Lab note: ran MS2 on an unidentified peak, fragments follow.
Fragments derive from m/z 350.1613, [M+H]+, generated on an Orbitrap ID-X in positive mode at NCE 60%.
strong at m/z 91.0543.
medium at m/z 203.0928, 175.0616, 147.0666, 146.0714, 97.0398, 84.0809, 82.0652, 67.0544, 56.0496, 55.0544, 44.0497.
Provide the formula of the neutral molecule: C19H19N5O2. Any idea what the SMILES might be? C1C(c2nc(-c3cnccn3)no2)CCCN1C(=O)Cc1ccccc1.
